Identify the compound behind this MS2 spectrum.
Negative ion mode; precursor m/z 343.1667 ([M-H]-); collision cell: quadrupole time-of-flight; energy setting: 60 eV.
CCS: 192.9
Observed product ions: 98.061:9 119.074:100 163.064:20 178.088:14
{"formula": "C19H24N2O4", "smiles": "COC(=O)c1cc(NC(=O)C2(C(=O)NC3CC3)CCC2)cc(C)c1C"}
